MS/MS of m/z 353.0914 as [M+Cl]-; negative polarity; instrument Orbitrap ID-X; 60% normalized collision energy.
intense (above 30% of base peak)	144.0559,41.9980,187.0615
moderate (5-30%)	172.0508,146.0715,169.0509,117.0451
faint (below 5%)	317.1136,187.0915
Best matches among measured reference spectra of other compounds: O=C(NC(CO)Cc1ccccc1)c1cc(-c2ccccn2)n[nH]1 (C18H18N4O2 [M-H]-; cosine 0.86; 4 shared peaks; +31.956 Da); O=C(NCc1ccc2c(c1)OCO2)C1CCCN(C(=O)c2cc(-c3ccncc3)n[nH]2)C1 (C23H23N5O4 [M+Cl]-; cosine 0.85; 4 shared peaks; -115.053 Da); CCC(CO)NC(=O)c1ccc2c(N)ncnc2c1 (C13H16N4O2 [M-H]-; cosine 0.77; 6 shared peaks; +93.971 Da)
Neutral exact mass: 318.1229
Possible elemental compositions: C16H18N2O5 (+1.3 ppm), C17H14N6O (-2.9 ppm), C15H23ClO5 (-4.4 ppm); 30 CHNOPSFCl formulas within 5 ppm
Elemental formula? C17H14N6O
Which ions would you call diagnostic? 41.9980 = cyanate
Double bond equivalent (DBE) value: 14
Can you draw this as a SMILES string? O=C(NCc1nc2ccccc2[nH]1)c1cc(-c2ccncc2)n[nH]1
